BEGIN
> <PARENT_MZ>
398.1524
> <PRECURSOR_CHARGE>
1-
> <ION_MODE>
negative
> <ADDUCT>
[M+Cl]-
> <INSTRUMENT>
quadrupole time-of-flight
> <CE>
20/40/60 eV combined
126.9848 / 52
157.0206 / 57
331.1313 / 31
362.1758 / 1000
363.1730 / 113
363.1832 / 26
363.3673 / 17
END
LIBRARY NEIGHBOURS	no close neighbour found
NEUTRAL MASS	363.1826
CANDIDATE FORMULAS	C13H23F2N7O3 (-0.1 ppm), C18H26ClN5O (+1.1 ppm), C19H21N7O (+6.2 ppm), C11H25N9O3S (+8.0 ppm), C18H25N3O5 (+9.9 ppm); 50 CHNOPSFCl formulas within 10 ppm
FORMULA	C18H26ClN5O
FRAGMENTS	362.1758 C18H25ClN5O-, 331.1313 C17H20ClN4O-
SMILES	CCN1CCCC(CN(C)C(=O)c2cc(Cl)c[nH]2)C1c1cnn(C)c1
